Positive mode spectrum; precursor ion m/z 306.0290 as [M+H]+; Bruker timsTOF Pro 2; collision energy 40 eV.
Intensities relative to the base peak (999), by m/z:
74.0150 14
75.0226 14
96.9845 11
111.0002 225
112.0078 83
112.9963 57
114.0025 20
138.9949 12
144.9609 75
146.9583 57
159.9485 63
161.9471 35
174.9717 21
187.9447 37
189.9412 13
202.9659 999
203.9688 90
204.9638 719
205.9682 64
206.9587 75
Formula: C12H13Cl2NO4
Groups: carboxylic acid, amide, methoxy, benzene ring, aryl chloride
Smiles: O(C)c1c(Cl)cc(C(=O)NC(C)(C)C(=O)O)cc1Cl
